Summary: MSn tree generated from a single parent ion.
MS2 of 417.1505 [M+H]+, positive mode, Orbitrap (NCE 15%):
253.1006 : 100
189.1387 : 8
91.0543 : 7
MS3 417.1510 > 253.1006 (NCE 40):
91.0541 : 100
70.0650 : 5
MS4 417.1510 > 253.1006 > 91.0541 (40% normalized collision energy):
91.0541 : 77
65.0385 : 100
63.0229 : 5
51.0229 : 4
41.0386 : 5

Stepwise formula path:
C19H22FN6O2S+ -(C7H5FN4)-> C12H17N2O2S+ -(C5H10N2O2S)-> C7H7+
- Determine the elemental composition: C19H21FN6O2S
- Connectivity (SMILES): O=S(=O)(Cc1ccccc1)N1CCN(Cc2nnnn2-c2cccc(F)c2)CC1
